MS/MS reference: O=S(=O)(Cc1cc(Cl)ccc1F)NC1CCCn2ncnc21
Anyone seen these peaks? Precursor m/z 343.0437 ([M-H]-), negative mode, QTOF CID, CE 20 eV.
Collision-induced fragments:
| 343.0441 | 100 | (C13H13ClFN4O2S-)
| 275.0703 | 45 |
| 143.0070 | 41 | (C7H5ClF-)
| 200.9651 | 15 |
| 206.9695 | 12 | (C7H5ClFO2S-)
| 200.0368 | 10 |
| 259.0755 | 5 |
Ion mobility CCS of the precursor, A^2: 172.3
